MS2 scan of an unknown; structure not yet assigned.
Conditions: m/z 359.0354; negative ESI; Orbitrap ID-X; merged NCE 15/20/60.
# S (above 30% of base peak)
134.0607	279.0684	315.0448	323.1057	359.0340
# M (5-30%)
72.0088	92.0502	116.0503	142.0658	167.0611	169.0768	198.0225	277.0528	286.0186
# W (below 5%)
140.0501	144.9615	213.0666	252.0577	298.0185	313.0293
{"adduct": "[M-H]-", "formula": "C18H14Cl2N2O2", "class": "Alkaloids and derivatives / Harmala alkaloids", "name": "GNF-Pf-4188", "smiles": "O=C(O)C1Cc2c([nH]c3ccccc23)C(c2ccc(Cl)cc2Cl)N1"}
